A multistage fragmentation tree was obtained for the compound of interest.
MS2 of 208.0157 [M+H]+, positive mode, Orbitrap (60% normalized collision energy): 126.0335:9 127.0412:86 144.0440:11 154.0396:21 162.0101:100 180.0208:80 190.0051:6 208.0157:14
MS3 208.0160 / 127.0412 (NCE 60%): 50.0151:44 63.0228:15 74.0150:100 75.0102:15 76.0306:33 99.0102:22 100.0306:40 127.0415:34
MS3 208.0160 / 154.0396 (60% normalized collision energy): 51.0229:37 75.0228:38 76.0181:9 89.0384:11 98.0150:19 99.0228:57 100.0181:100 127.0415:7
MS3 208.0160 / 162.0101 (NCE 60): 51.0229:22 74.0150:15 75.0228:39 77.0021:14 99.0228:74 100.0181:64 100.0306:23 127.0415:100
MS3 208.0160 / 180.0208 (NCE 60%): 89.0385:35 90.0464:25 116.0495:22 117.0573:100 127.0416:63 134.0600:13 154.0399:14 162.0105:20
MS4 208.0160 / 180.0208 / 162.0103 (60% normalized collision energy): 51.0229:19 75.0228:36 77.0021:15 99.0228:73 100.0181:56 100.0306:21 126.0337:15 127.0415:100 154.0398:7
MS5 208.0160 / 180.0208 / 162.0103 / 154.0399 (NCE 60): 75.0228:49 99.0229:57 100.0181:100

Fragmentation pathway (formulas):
C10H7ClNO2+, minus CH2ClO2 gives C9H5N+
C10H7ClNO2+, minus CH2O2 gives C9H5ClN+
C10H7ClNO2+, minus CO gives C9H7ClNO+, minus H2O gives C9H5ClN+
Formula: C10H6ClNO2
Smiles: O=C(O)c1cc(Cl)cc2cccnc12
